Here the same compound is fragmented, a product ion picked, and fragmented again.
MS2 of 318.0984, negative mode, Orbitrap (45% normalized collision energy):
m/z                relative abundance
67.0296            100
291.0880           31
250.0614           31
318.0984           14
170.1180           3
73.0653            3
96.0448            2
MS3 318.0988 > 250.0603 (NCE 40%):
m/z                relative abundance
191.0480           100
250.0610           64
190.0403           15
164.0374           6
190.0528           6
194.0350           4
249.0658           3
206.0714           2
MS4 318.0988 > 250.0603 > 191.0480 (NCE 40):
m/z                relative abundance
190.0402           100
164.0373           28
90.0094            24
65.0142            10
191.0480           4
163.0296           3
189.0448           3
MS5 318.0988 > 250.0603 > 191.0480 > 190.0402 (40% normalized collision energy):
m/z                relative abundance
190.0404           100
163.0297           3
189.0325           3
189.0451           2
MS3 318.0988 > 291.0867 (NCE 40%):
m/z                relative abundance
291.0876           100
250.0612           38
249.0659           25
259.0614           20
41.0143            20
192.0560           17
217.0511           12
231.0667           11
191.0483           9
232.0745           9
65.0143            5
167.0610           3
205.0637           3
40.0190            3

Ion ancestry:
C17H12N5O2- -(CHN)-> C16H11N4O2-
{"adduct": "[M-H]-", "formula": "C17H13N5O2", "smiles": "COC(=O)c1cc2c([nH]c3ccccc32)c(-c2ccnc(N)n2)n1"}
